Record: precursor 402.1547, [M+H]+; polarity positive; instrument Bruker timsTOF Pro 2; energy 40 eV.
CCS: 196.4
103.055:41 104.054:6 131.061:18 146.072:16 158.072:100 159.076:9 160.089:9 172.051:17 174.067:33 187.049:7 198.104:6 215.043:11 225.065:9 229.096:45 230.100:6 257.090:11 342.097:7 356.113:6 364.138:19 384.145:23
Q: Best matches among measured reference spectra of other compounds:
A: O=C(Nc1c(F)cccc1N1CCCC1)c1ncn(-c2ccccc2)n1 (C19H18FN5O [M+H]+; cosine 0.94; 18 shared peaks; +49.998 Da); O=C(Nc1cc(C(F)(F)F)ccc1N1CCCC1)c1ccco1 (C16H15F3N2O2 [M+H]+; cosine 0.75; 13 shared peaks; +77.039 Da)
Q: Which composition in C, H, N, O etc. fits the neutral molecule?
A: C20H18F3N5O
Q: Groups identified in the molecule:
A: amide; aniline nitrogen; benzene ring; pyrrolidine; trifluoromethyl
Q: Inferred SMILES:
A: O=C(Nc1cc(C(F)(F)F)ccc1N1CCCC1)c1ncn(-c2ccccc2)n1
Q: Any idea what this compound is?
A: 1-phenyl-N-[2-(pyrrolidin-1-yl)-5-(trifluoromethyl)phenyl]-1H-1,2,4-triazole-3-carboxamide
